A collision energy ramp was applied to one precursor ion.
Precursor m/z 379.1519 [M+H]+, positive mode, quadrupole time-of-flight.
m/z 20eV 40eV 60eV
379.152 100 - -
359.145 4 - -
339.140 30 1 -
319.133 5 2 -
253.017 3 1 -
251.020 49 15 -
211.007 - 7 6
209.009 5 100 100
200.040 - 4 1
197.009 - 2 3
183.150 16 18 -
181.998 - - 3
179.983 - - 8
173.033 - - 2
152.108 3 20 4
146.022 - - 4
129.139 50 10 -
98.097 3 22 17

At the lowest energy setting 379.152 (C16H23ClF3N4O+) is the base peak; at the highest, 209.009 (C7H5ClF3N2+) is.
FRAGMENTS: 339.140 C16H21ClFN4O+, 251.020 C9H7ClF3N2O+, 209.009 C7H5ClF3N2+, 183.150 C10H19N2O+, 152.108 C9H14NO+, 129.139 C7H17N2+, 98.097 C6H12N+
FORMULA: C16H22ClF3N4O
SMILES: CNCC1CCCN(C(=O)CCNc2ncc(C(F)(F)F)cc2Cl)C1
